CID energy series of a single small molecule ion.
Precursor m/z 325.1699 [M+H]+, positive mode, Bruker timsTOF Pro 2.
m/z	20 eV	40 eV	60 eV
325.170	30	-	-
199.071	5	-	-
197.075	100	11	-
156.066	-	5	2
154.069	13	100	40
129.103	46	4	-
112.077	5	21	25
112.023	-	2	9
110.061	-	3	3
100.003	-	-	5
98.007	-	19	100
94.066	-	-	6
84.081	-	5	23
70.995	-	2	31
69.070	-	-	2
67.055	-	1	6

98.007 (C4H4NS+) becomes the base peak at high energy, while 197.075 (C9H13N2OS+) holds that role at low energy.
Fragment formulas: 197.075 C9H13N2OS+, 154.069 C8H12NS+, 129.103 C6H13N2O+, 112.077 C6H10NO+, 98.007 C4H4NS+, 84.081 C5H10N+
Based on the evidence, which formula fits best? C15H24N4O2S
Canonical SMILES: CC(C)(C)c1nc(CNC(=O)N2CCC(C(N)=O)CC2)cs1
